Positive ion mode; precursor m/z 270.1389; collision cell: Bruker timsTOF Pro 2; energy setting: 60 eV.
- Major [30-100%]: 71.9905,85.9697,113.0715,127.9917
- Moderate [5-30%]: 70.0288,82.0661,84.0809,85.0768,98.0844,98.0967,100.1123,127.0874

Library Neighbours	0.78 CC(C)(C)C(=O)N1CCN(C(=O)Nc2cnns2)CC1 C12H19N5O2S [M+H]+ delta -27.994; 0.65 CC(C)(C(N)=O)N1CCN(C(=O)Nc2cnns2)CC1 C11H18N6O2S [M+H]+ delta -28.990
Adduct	[M+H]+
Formula	C11H19N5OS
Fragments	127.9917 C3H2N3OS+, 113.0715 C5H9N2O+, 70.0288 C3H4NO+
Smiles	CC(C)C1CN(C)CCN1C(=O)Nc1cnns1
